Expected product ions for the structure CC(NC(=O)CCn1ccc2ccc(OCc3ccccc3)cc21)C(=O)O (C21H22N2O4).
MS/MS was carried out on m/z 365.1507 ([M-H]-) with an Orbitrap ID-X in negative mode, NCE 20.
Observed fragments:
- 88.040   8
- 98.060   2
- 131.037   22
- 142.050   100
- 222.091   16
- 365.148   8
